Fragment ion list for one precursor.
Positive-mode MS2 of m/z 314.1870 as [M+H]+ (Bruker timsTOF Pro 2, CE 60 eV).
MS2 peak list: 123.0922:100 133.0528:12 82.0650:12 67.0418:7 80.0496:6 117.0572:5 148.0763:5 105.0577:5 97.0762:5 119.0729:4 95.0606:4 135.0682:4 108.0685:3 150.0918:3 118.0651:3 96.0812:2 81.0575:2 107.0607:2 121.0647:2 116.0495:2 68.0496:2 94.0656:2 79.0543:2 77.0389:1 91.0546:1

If [M+H]+ is correct, the neutral compound is 314.1870 - 1.0073 = 313.1797 Da.
At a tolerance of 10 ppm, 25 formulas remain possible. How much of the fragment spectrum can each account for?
C15H24FN3O3 -1.4 ppm, 99%
C18H23N3O2 +2.2 ppm, 100%
C11H20FN9O +7.1 ppm, 100%
C15H27N3O2S -8.5 ppm, 99%
Candidate C18H23N3O2 preferred (+2.2 ppm, RDBE 9); candidates such as C11H20FN9O achieve the same coverage only with more heteroatom kinds.
The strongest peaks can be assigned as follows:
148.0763 C9H10NO+, loss of C9H14N2O
133.0528 C8H7NO+, loss of C10H17N2O
123.0922 C7H11N2+, loss of C11H13NO2
117.0572 C8H7N+, loss of C10H17N2O2
82.0650 C5H8N+, loss of C13H16N2O2
80.0496 C5H6N+, loss of C13H18N2O2
67.0418 C4H5N+, loss of C14H19N2O2
Substructures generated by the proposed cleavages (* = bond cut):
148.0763 *N1CCc2cc(OC)ccc21
133.0528 *Oc1ccc2c(c1)CCN2*
123.0922 *C(C)c1c(C)n[nH]c1C
117.0572 *c1ccc2c(c1)CCN2*
Correct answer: COc1ccc2c(c1)CCN2C(=O)CC(C)c1c(C)n[nH]c1C with formula C18H23N3O2
